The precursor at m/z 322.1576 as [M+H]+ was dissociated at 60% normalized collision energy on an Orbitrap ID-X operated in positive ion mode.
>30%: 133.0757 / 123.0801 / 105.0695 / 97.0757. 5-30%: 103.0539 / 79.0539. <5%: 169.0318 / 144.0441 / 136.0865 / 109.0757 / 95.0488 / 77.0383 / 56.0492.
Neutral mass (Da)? 321.1511. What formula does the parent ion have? C16H24N3O2S+. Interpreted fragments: 133.0757 C8H9N2+; 105.0695 C8H9+; 103.0539 C8H7+; 97.0757 C5H9N2+; 56.0492 C3H6N+. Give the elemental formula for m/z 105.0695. C8H9+. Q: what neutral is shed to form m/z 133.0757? C8H15NO2S. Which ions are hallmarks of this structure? 77.0383 = phenyl. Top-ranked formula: C16H23N3O2S. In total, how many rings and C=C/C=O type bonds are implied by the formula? 7. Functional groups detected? sulfonamide, benzene ring, pyrazole. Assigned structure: Cc1cc(C)n(C(C)CNS(=O)(=O)c2ccc(C)c(C)c2)n1.
